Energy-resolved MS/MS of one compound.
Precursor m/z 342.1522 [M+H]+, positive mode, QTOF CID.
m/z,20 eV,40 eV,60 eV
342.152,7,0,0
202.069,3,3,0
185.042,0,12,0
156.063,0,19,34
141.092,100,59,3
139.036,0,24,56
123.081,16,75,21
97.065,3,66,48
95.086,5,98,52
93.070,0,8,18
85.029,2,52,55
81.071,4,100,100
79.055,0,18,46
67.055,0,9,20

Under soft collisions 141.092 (C8H13O2+) leads; under hard collisions 81.071 (C6H9+) leads.
Fragments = 185.042 C9H7F2O2+; 156.063 C8H8F2N+; 141.092 C8H13O2+; 139.036 C8H5F2+; 123.081 C8H11O+; 97.065 C6H9O+; 95.086 C7H11+; 93.070 C7H9+
Formula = C17H21F2NO4
Smiles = CC(NC(=O)CCC1CCCCO1)(C(=O)O)c1cc(F)ccc1F
